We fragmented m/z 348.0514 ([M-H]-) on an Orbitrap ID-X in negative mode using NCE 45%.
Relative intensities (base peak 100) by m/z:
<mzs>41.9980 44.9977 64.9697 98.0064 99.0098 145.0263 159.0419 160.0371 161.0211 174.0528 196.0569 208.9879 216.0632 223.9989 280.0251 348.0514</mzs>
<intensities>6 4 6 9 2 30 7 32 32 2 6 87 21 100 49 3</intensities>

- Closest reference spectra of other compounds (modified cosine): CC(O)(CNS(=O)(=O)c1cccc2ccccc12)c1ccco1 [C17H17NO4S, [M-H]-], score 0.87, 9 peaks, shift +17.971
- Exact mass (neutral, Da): 349.0596
- Which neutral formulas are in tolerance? C14H14F3NO4S (-2.5 ppm), C12H20Cl2F2NO2P (+2.9 ppm), C11H14F2N5O2PS (+3.7 ppm); 52 CHNOPSFCl formulas within 5 ppm
- Candidate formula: C14H14F3NO4S
- Fragment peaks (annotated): 145.0263 C7H4F3-; 64.9697 HO2S-
- Structure, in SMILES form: CC(O)(CNS(=O)(=O)c1ccc(C(F)(F)F)cc1)c1ccco1
